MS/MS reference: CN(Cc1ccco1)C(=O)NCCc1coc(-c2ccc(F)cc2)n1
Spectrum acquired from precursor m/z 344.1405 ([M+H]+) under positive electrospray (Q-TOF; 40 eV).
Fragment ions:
| m/z | rel. int. | ion |
|---|---|---|
| 81.035 | 999 |  |
| 122.041 | 350 |  |
| 123.025 | 151 |  |
| 135.061 | 463 |  |
| 148.056 | 112 | C9H7FN+ |
| 162.072 | 262 | C10H9FN+ |
| 190.067 | 325 | C11H9FNO+ |
| 233.073 | 667 | C12H10FN2O2+ |
Collision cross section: 177.6
